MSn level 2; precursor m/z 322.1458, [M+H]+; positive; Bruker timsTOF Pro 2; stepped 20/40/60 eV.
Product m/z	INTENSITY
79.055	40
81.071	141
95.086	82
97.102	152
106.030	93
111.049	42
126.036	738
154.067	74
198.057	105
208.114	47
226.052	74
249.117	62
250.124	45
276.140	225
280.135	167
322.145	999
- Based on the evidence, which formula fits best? C17H20FNO4
- Can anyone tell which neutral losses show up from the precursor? CH2O2 (formic acid (or H2O + CO)) to 276.140
- Which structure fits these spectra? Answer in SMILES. CC(Oc1ccc(NC(=O)CC2=CCCCC2)cc1F)C(=O)O
- Compound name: 2-{4-[2-(cyclohex-1-en-1-yl)acetamido]-2-fluorophenoxy}propanoic acid
